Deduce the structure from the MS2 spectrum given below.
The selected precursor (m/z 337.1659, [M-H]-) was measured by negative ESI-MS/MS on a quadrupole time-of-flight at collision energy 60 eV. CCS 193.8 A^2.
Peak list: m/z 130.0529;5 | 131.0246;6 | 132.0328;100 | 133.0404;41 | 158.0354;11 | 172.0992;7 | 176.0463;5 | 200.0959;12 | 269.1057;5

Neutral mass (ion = [M-H]-): 337.1659 + 1.0073 = 338.1732 Da.
Accurate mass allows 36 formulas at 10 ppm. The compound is C19H22N4O2 (-3.3 ppm, 11 rings plus double bonds).
Interpretation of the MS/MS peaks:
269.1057 C14H13N4O2-, loss of C5H8
200.0959 C12H12N2O-, loss of C7H9N2O
176.0463 C8H6N3O2-, loss of C11H15N
172.0992 C11H12N2-, loss of C8H9N2O2
158.0354 C8H4N3O-, loss of C11H17NO
133.0404 C7H5N2O-, loss of C12H16N2O
132.0328 C7H4N2O-, loss of C12H17N2O
131.0246 C7H3N2O-, loss of C12H18N2O
130.0529 C8H6N2-, loss of C11H15N2O2
Conclusion: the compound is Cn1cccc1CNC(=O)c1ccc2c(c1)[nH]c(=O)n2C1CCCC1, formula C19H22N4O2.
